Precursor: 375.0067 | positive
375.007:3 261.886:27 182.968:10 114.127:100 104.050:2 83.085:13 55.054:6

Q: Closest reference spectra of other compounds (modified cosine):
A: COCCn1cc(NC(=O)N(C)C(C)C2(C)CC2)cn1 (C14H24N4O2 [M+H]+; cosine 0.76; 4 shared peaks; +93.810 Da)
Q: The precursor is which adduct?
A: [M+H]+
Q: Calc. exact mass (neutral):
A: 373.9993
Q: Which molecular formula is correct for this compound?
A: C14H20Br2N2
Q: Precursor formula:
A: C14H21Br2N2+
Q: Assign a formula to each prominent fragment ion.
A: 261.886 C7H6Br2N+; 114.127 C7H16N+; 83.085 C6H11+
Q: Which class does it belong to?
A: Benzene and substituted derivatives / Phenylmethylamines
Q: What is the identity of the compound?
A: bromhexine
Q: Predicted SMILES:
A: CN(Cc1cc(Br)cc(Br)c1N)C1CCCCC1
Q: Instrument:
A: Orbitrap ID-X
Q: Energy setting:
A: merged NCE 20/30/60
